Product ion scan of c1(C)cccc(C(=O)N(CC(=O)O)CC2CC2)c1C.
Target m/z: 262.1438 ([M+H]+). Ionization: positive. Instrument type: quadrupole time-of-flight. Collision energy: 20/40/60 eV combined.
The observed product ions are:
Product m/z	Rel. Int.
77.0395	0.12
79.0550	0.10
103.0551	0.09
105.0707	0.47
133.0659	1.00
262.1444	0.07
